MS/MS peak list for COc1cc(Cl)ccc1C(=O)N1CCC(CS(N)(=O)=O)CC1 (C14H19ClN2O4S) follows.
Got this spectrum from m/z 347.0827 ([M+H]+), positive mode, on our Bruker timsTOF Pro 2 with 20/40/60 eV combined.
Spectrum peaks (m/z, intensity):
M/Z         norm. int.
111.000     8
125.987     12
153.982     3
169.006     100
347.084     29
CCS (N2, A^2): 178.9
